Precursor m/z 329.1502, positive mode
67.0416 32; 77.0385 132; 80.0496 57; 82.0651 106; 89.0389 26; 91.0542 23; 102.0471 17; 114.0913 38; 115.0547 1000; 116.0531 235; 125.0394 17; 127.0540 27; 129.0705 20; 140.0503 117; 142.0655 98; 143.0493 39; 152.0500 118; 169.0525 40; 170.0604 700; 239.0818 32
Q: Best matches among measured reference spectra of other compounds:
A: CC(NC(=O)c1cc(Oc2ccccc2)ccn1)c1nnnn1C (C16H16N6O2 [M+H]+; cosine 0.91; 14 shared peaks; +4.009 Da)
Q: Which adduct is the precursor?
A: [M+H]+
Q: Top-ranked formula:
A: C18H20N2O4
Q: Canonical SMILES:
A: COC1CC(CO)N(C(=O)c2cc(Oc3ccccc3)ccn2)C1
Q: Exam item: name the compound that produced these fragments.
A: [(2S,4S)-4-methoxy-1-(4-phenoxypyridine-2-carbonyl)pyrrolidin-2-yl]methanol
Q: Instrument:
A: Bruker timsTOF Pro 2
Q: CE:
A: 60 eV
Q: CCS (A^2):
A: 179.9
